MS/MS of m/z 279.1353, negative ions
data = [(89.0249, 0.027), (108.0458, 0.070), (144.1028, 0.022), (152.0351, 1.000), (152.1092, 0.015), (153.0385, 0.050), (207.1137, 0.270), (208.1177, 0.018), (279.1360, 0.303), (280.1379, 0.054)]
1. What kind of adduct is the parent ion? [M-H]-
2. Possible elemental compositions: C14H20N2O4 (+1.0 ppm), C7H17F5N6 (-3.2 ppm), C17H19F3 (-4.7 ppm), C15H21FN2S (+5.8 ppm); 18 CHNOPSFCl formulas within 10 ppm
3. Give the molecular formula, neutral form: C14H20N2O4
4. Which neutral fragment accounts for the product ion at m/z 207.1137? C3H4O2
5. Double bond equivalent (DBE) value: 6
6. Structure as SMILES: Cc1ccc(C(=O)OC(C)C(=O)NC(C)(C)C)c(=O)[nH]1
7. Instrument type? Bruker timsTOF Pro 2
8. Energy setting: 20 eV
9. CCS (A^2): 168.4
